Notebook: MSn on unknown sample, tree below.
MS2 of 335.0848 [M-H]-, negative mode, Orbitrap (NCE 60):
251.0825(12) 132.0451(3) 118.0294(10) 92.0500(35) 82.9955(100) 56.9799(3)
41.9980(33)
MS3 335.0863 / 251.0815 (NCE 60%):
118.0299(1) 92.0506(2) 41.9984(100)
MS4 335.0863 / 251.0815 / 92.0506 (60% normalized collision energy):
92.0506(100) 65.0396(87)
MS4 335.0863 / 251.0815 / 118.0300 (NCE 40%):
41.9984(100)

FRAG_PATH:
C19H15N2O2S-, minus C4H4S gives C15H11N2O2-, minus C9H5NO2 gives C6H6N-
C19H15N2O2S-, minus C4H4S gives C15H11N2O2-, minus C8H7NO gives C7H4NO-
FORMULA: C19H16N2O2S
SMILES: Cc1cccc(NC(=O)c2cccc(NC(=O)c3cccs3)c2)c1
